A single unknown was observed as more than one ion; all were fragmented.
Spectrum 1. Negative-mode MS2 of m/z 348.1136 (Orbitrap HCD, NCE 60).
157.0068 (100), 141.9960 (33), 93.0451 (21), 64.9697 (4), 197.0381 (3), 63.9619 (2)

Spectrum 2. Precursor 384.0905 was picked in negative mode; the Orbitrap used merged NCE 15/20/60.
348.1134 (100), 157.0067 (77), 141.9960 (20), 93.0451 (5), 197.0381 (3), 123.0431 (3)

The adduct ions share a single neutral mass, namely 349.1209 from 348.1136 as [M-H]-; 349.1211 from 384.0905 as [M+Cl]-.
What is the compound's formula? C15H19N5O3S
Write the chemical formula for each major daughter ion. from the [M+Cl]- precursor, 348.1134 C15H18N5O3S-
Can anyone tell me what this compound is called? N-[1-(3-ETHOXYPYRAZIN-2-YL)PYRROLIDIN-3-YL]PYRIDINE-3-SULFONAMIDE
What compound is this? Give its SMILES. CCOc1nccnc1N1CCC(NS(=O)(=O)c2cccnc2)C1
